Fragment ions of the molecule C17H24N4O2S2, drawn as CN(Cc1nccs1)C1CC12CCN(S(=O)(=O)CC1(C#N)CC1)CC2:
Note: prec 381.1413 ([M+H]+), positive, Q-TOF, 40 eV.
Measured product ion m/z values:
80.0495 75 C5H6N+
93.0701 69 C7H9+
94.0652 66 C6H8N+
96.0806 76 C6H10N+
98.0061 464 C4H4NS+
108.0810 279 C7H10N+
109.0858 199
110.0964 274 C7H12N+
122.0965 79 C8H12N+
123.1048 121 C8H13N+
124.1124 193 C8H14N+
136.1126 274 C9H14N+
137.1107 76
151.1232 91 C9H15N2+
152.1310 92 C9H16N2+
177.0484 90 C9H9N2S+
187.1240 65
189.1388 104
296.1432 999 C14H22N3O2S+
298.1408 87 C14H24N3S2+
CCS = 184.9
